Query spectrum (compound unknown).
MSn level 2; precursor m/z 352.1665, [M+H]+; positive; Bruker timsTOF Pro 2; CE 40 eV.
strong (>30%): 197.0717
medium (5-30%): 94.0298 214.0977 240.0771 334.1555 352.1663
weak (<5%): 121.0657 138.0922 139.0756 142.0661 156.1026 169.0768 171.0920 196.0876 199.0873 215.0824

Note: [M+H]+ assumed; M = 352.1665 - 1.0073 = 351.1592 Da.
Against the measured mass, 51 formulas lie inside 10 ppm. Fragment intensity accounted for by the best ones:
C13H21N9OS +0.7 ppm, 99%
C20H21N3O3 +2.7 ppm, 100%
C10H19F2N9O3 +3.8 ppm, 99%
C14H22N7O2P +5.6 ppm, 100%
Equal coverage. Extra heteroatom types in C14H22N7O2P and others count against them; C20H21N3O3 stands (+2.7 ppm, RDBE 12).
Fragment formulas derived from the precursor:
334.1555 C20H20N3O2+, loss of water (H2O)
240.0771 C13H10N3O2+, loss of C7H12O
214.0977 C12H12N3O+, loss of C8H10O2
197.0717 C12H9N2O+, loss of C8H13NO2
169.0768 C11H9N2+, loss of C9H13NO3
Rough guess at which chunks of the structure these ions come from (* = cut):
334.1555 *C(=O)C1C2CCC(C2)C1NC(=O)c1cnc(-c2ccccc2)nc1C
214.0977 *NC(=O)c1cnc(-c2ccccc2)nc1C
197.0717 *C(=O)c1cnc(-c2ccccc2)nc1C
169.0768 *c1cnc(-c2ccccc2)nc1C
This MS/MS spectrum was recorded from Cc1nc(-c2ccccc2)ncc1C(=O)NC1C2CCC(C2)C1C(=O)O, which has the formula C20H21N3O3.
